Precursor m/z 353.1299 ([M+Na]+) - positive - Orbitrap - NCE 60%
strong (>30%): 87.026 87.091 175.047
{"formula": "C18H22N2O2S", "smiles": "c1cccc(C(=O)N(CCC)CCC)c1NC(=O)c1cccs1"}
